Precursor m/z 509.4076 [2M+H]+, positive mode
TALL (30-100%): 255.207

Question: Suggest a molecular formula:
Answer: C14H26N2O2
Question: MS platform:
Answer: Bruker timsTOF Pro 2
Question: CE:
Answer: 20 eV
Question: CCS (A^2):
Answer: 246.7
